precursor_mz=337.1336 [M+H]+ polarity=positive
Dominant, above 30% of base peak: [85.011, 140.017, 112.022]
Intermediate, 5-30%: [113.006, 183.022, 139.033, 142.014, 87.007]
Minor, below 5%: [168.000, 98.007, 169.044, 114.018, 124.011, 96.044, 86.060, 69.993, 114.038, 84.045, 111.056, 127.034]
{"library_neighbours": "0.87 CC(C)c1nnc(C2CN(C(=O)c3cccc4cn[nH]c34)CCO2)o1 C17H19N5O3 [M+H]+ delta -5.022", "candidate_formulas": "C15H17F5N2O (+0.7 ppm), C16H26Cl2O3 (+1.3 ppm), C15H20N4O3S (+2.1 ppm), C10H21ClN8OS (+4.7 ppm); 65 CHNOPSFCl formulas within 10 ppm", "formula": "C15H20N4O3S", "fragments": "183.022 C7H7N2O2S+; 140.017 C6H6NOS+; 112.022 C5H6NS+", "smiles": "o1c(C(C)C)nnc1C1COCCN1C(=O)c1scnc1CC", "name": "4-(4-ethyl-1,3-thiazole-5-carbonyl)-3-[5-(propan-2-yl)-1,3,4-oxadiazol-2-yl]morpholine", "instrument": "Bruker timsTOF Pro 2", "collision_energy": "60 eV", "ccs": "183.2"}
